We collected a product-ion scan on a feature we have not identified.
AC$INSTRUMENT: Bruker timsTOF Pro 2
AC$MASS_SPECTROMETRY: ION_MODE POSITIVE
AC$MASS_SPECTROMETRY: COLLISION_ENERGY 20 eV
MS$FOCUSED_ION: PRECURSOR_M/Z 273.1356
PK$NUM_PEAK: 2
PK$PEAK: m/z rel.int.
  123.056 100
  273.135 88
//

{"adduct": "[M+H]+", "formula": "C14H16N4O2", "smiles": "Cc1ccc2c(n1)OCCN2C(=O)c1cnn(C)c1C"}
